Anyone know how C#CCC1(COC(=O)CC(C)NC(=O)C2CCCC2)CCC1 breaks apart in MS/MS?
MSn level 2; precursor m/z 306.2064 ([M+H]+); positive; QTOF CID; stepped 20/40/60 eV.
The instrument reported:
{104.071 ... 1000, 182.118 ... 637, 200.128 ... 636, 69.070 ... 422, 86.060 ... 206, 140.107 ... 185, 79.054 ... 158, 97.065 ... 153, 77.039 ... 111, 91.055 ... 98, 114.092 ... 60, 69.033 ... 38}
CCS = 180.7
